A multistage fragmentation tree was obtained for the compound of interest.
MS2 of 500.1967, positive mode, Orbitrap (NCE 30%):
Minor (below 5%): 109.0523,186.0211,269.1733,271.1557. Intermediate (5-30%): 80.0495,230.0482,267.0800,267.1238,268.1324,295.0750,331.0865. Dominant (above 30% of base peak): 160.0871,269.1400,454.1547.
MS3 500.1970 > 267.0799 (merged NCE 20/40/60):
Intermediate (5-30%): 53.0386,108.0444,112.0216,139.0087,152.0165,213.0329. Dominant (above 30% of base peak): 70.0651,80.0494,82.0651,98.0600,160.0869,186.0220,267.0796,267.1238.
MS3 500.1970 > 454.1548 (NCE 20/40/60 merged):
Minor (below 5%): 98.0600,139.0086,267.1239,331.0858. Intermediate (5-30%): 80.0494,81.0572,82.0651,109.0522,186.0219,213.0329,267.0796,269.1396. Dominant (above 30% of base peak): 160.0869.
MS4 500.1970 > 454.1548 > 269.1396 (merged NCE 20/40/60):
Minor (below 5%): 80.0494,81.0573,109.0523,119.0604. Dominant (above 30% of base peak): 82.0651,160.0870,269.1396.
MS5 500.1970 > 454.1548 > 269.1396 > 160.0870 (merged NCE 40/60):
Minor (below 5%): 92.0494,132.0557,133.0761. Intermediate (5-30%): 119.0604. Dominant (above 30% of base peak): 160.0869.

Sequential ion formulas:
C24H30N5O5S+ -(C12H15N3O2)-> C12H15N2O3S+
C24H30N5O5S+ -(C2H6O)-> C22H24N5O4S+ -(C7H7NO3S)-> C15H17N4O+ -(C6H7NO)-> C9H10N3+
1. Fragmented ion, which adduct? [M+H]+
2. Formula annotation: C24H29N5O5S
3. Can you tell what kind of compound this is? Benzimidazoles
4. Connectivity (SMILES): c12nc3ccccc3n1CCN2C(=O)C1CCN(S(=O)(=O)c2c(C)[nH]c(C)c2C(=O)OCC)CC1
